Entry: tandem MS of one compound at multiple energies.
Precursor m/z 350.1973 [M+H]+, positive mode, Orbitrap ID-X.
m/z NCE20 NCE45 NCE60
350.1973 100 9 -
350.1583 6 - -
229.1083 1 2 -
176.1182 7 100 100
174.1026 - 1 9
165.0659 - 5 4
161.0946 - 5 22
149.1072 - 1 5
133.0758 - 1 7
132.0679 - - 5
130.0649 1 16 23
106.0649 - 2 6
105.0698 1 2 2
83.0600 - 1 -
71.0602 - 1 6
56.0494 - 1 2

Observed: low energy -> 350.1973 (C20H24N5O+) base peak; high energy -> 176.1182 (C10H14N3+) base peak.
1. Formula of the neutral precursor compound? C20H23N5O
2. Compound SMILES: CN(C)c1ncc2c(n1)CCC(NC(=O)Cn1ccc3ccccc31)C2
